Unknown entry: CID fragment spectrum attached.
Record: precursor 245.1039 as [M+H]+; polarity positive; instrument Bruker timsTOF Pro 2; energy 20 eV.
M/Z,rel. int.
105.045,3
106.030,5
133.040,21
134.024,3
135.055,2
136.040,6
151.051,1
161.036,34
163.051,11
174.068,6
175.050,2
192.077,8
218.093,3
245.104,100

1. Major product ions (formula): 163.051 C8H7N2O2+; 161.036 C8H5N2O2+; 133.040 C7H5N2O+
2. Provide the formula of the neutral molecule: C12H12N4O2
3. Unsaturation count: 9
4. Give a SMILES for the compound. Cc1noc2ncc(C(=O)N(C)CCC#N)cc12
